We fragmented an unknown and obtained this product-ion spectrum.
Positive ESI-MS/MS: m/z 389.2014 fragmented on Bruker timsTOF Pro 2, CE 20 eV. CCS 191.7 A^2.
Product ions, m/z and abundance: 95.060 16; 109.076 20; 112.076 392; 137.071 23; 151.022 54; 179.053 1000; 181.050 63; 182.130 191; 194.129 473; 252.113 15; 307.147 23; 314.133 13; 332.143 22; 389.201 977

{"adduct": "[M+H]+", "formula": "C20H28N4O2S", "smiles": "CCSCc1ccccc1C(=O)NCC1OCCN(C)C1c1cnn(C)c1", "name": "rac-2-[(ethylsulfanyl)methyl]-N-{[(2R,3R)-4-methyl-3-(1-methyl-1H-pyrazol-4-yl)morpholin-2-yl]methyl}benzamide"}
